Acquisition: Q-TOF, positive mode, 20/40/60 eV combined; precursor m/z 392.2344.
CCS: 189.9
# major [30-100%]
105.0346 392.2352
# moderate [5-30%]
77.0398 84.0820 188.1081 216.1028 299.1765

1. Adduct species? [M+H]+
2. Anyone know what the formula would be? C24H29N3O2
3. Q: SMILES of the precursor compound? O=C(c1ccccc1)N1CCC(C(=O)N2CCCC(Nc3ccccc3)C2)CC1
